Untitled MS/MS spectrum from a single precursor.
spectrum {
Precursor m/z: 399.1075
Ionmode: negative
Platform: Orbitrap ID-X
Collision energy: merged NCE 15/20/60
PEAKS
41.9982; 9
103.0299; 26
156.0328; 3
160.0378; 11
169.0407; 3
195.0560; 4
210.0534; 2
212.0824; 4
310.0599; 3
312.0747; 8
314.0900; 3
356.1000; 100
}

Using [M-H]-, the arithmetic 399.1075 + 1.0073 gives 400.1148 Da for M.
Mass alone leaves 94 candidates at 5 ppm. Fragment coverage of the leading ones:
C15H21N4O7P 0.0 ppm, 100%
C20H15F3N4O2 +0.2 ppm, 100%
C18H12N10O2 +0.8 ppm, 100%
C14H17FN6O7 +1.3 ppm, 98%
Fragment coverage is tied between C20H15F3N4O2 and C18H12N10O2; the assignment is C20H15F3N4O2 (+0.2 ppm, RDBE 14).
Fragment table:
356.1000 C19H13F3N3O-, loss of isocyanic acid (CHNO)
314.0900 C17H11F3N3-, loss of C3H3NO2
312.0747 C17H9F3N3-, loss of C3H5NO2
310.0599 C17H7F3N3-, loss of C3H7NO2
212.0824 C12H10N3O-, loss of C8H4F3NO
195.0560 C12H7N2O-, loss of C8H7F3N2O
160.0378 C7H5F3N-, loss of C13H9N3O2
103.0299 C6H3N2-, loss of C14H11F3N2O2
41.9982 CNO-, loss of C19H14F3N3O; cyanate
Best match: CC(=O)C1=C(C)N(c2cccc(C(F)(F)F)c2)C(=O)NC1c1ccc(C#N)nc1 [C20H15F3N4O2]
Likely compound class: Benzenoids > Benzene and substituted derivatives > Trifluoromethylbenzenes
